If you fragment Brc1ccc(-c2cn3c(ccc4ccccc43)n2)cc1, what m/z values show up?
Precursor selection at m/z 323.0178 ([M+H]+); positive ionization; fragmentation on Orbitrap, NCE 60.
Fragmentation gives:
strong (>30%): 244.0995
medium (5-30%): 128.0494 243.0917 323.0179
